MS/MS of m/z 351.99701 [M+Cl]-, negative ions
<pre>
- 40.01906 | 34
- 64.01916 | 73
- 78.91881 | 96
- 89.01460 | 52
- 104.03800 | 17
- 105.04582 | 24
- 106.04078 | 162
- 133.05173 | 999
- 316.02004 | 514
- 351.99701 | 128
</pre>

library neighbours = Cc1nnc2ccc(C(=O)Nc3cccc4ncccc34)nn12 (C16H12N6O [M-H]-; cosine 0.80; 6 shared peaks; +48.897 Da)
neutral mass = 317.0276
formula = C13H12BrN5
smiles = Cc1nnc2ccc(NCc3ccc(Br)cc3)nn12
instrument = Orbitrap ID-X, MSn scans merged into one pseudo-MS2
collision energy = stepped or merged NCE 15/20/40/60
